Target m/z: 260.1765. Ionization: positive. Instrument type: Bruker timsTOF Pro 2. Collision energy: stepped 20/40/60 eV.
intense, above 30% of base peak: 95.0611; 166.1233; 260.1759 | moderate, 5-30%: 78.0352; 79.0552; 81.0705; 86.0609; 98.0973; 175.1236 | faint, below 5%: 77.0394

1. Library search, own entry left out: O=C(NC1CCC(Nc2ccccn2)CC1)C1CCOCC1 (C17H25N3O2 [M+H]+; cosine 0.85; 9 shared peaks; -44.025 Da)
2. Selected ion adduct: [M+H]+
3. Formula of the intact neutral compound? C15H21N3O
4. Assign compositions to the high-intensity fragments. 166.1233 C10H16NO+, 95.0611 C5H7N2+, 86.0609 C4H8NO+
5. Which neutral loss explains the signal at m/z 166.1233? C5H6N2
6. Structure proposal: O=C(NC1CCC(Nc2ccccn2)CC1)C1CC1
7. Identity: N-[(1r,4r)-4-[(pyridin-2-yl)amino]cyclohexyl]cyclopropanecarboxamide
